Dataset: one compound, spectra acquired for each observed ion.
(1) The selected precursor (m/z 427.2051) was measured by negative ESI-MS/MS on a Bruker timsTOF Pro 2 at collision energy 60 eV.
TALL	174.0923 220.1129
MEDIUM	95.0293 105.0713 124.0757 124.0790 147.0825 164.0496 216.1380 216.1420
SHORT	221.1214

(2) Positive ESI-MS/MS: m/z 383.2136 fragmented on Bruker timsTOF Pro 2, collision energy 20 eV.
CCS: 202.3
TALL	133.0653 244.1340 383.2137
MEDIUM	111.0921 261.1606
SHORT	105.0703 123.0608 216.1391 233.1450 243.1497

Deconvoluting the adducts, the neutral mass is 382.2069 from 427.2051 as [M+HCOO]-; 382.2063 from 383.2136 as [M+H]+.
Composition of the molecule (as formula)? C23H27FN2O2. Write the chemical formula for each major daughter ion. from the [M+H]+ precursor, 261.1606 C15H21N2O2+; 244.1340 C15H18NO2+; 133.0653 C9H9O+; 123.0608 C8H8F+; 111.0921 C6H11N2+. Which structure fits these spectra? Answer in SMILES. Cc1cc(C)cc(C(=O)N2CCCC(C(=O)NC(C)c3cccc(F)c3)C2)c1. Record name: 1-(3,5-dimethylbenzoyl)-N-[1-(3-fluorophenyl)ethyl]piperidine-3-carboxamide.
